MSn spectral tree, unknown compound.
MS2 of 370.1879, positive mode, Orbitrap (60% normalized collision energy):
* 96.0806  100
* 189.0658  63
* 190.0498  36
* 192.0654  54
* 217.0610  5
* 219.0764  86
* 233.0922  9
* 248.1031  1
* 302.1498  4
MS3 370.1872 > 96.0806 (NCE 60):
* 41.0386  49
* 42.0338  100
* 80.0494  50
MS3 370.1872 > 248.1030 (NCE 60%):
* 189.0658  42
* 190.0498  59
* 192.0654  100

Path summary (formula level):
C19H24N5O3+ -(C13H14N4O3)-> C6H10N+
C19H24N5O3+ -(C7H10N2)-> C12H14N3O3+
Precursor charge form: [M+H]+
Give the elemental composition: C19H23N5O3
Q: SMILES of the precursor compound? C(c1nc2cc(OC)c(OC)cc2c(=O)[nH]1)N1CCCC(n2ccnc2)C1
